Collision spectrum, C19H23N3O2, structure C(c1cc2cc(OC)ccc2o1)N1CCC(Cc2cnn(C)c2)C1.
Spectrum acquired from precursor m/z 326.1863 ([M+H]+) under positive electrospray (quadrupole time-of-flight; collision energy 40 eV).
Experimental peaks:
118.042	8
146.037	9
161.060	100
CCS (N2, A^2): 185.7
